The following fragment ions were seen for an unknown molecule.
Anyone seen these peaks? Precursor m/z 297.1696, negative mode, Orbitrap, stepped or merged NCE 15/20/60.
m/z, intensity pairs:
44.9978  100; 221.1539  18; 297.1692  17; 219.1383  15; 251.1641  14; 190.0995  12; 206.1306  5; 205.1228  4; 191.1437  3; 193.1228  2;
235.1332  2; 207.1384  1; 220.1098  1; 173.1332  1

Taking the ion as [M+HCOO]-, the neutral mass is 297.1696 - 44.9982 = 252.1714 Da.
Searched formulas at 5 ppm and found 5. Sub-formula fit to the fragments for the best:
C9H25N4O2P -0.5 ppm, 92%
C8H21FN6O2 +1.6 ppm, 92%
C15H24O3 -4.6 ppm, 100%
best_formula=C15H24O3 ppm_error=-4.6 rdbe=4
Major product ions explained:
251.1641 C15H23O3-, loss of formic acid from the adduct (CH2O2)
221.1539 C14H21O2-, loss of C2H4O3
219.1383 C14H19O2-, loss of C2H6O3
206.1306 C13H18O2-, loss of C3H7O3
190.0995 C12H14O2-, loss of C4H11O3
Product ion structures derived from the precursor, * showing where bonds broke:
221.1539 *C1(O)C(C)=CC(=O)C2C(C)(C)CCCC21C
219.1383 *C1(O)C(C)=CC(=O)C2C(C)(C)CCCC21C
What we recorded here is 9alpha,11-Dihydroxydrim-7-en-6-one, with formula C15H24O3 and SMILES CC1=CC(=O)C2C(C)(C)CCCC2(C)C1(O)CO.
NP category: Terpenoids / Sesquiterpenoids
Family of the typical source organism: Trichocomaceae
